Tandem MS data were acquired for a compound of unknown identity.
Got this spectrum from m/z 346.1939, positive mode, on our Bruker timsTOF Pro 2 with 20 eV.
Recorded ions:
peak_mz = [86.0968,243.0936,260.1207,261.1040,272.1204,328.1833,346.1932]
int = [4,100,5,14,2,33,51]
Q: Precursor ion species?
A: [M+H]+
Q: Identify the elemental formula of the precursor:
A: C19H25FN3O2+
Q: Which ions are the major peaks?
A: 328.1833 C19H23FN3O+; 260.1207 C14H15FN3O+; 243.0936 C14H12FN2O+; 86.0968 C5H12N+
Q: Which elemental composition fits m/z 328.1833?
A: C19H23FN3O+
Q: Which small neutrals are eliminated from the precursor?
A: H2O (water) to 328.1833
Q: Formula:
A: C19H24FN3O2
Q: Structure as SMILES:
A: CCCC(O)CNC(=O)c1nn(-c2ccc(F)cc2)c2c1CCCC2
